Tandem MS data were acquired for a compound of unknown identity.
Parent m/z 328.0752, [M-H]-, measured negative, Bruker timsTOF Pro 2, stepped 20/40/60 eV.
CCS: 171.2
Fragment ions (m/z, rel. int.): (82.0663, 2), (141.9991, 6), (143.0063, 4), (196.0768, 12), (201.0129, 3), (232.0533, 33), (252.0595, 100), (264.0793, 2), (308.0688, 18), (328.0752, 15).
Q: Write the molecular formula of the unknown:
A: C15H17ClFNO4
Q: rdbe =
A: 7
Q: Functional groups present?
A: carboxylic acid; amide; methoxy; benzene ring; pyrrolidine; aryl fluoride; aryl chloride
Q: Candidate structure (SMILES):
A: COCC1(C(=O)O)CCCN1C(=O)c1ccc(C)c(Cl)c1F
